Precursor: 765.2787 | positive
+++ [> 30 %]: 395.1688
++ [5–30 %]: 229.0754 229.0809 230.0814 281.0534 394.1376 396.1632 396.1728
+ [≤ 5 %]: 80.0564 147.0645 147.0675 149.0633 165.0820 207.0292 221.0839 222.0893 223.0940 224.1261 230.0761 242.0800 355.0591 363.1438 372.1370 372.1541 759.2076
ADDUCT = [2M+Na]+
FORMULA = C20H19F2N3O2
GROUPS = amide, benzene ring, indole, aryl fluoride
SMILES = CNC(=O)CNC(=O)CCc1c(-c2ccc(F)cc2)[nH]c2ccc(F)cc12
INSTRUMENT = Bruker timsTOF Pro 2
COLLISION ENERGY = stepped 20/40/60 eV
CCS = 278.1
